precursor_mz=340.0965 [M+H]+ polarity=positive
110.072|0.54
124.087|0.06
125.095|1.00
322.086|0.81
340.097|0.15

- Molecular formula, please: C14H17N3O5S
- Which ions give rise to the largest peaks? 322.086 C14H16N3O4S+; 124.087 C6H10N3+; 110.072 C5H8N3+
- Which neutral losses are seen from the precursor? H2O (water) to 322.086
- Suggested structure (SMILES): CCc1cc(NS(=O)(=O)c2cc(C)cc(C(=O)O)c2O)nn1C
- Instrument: Bruker timsTOF Pro 2
- Which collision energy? stepped 20/40/60 eV
- Collision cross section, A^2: 177.9
